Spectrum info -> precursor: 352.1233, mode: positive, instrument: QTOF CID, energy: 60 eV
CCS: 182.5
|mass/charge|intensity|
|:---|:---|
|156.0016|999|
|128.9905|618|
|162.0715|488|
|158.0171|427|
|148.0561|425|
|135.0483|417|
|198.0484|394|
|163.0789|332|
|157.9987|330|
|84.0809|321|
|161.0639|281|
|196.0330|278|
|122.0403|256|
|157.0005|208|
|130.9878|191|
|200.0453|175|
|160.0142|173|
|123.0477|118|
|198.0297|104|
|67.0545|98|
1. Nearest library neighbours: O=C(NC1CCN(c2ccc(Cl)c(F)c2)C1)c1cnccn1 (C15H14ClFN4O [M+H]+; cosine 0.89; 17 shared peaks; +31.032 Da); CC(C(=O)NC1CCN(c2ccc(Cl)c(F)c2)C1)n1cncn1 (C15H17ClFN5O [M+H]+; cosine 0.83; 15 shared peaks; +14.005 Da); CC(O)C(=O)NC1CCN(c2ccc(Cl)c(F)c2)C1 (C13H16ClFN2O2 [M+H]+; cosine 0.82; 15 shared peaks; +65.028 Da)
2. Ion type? [M+H]+
3. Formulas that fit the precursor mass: C17H19ClFN3O2 (+3.0 ppm), C17H22ClN3OS (-3.4 ppm), C12H19F2N5O3S (-4.7 ppm), C14H19F2NO7 (+8.7 ppm), C12H21F4NO4S (+9.3 ppm); 79 CHNOPSFCl formulas within 10 ppm
4. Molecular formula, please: C17H19ClFN3O2
5. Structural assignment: c1(F)cc(N2CCC(N3C(=O)NC4(CCCC4)C3=O)C2)ccc1Cl
6. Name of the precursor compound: 3-[1-(4-chloro-3-fluorophenyl)pyrrolidin-3-yl]-1,3-diazaspiro[4.4]nonane-2,4-dione
